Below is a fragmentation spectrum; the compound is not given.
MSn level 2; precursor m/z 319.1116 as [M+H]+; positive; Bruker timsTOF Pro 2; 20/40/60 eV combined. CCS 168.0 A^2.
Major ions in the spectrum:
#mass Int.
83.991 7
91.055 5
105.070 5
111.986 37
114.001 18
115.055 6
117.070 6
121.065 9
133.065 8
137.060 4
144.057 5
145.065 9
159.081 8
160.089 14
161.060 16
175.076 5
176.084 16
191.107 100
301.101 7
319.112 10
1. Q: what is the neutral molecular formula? C16H18N2O3S
2. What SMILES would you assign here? COc1cc(CC2CN(C(=O)c3cscn3)C2)cc(OC)c1
